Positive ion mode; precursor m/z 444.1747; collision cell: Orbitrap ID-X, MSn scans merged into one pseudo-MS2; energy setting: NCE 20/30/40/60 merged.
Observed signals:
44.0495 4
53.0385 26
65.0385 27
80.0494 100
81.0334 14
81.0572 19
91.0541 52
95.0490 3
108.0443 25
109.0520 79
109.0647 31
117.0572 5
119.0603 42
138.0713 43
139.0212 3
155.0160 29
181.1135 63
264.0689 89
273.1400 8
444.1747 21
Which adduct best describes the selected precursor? [M+H]+. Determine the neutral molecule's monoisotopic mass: 443.1679. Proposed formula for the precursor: C23H27FN3O3S+. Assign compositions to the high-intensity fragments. 264.0689 C13H14NO3S+, 109.0520 C6H7NO+, 80.0494 C5H6N+. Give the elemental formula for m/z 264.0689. C13H14NO3S+. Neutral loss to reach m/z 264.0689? C10H13FN2. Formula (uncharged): C23H26FN3O3S. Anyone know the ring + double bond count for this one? 12. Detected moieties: tertiary amine; aniline nitrogen; sulfonamide; benzene ring; piperazine; furan; aryl fluoride. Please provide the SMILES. Cc1ccc(S(=O)(=O)NCC(c2ccco2)N2CCN(c3ccccc3F)CC2)cc1.
